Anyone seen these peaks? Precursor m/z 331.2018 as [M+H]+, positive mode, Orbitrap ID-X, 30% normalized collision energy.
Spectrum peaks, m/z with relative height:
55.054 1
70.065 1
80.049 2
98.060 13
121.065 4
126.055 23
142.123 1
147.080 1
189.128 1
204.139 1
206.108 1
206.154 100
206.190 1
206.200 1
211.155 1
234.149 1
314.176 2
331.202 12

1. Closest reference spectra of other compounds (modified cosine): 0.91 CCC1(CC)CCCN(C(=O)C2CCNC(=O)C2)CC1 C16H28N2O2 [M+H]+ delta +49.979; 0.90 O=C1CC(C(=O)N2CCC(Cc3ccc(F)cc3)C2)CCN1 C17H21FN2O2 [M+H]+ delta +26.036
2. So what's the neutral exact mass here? 330.1943
3. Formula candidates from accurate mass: C19H26N2O3 (+0.5 ppm), C12H26N8OS (-1.5 ppm), C13H27N6O2P (+3.7 ppm), C17H31O4P (-4.5 ppm); 16 CHNOPSFCl formulas within 5 ppm
4. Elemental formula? C19H26N2O3
5. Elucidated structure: COc1ccc(CC2CCCN(C(=O)C3CCNC(=O)C3)C2)cc1
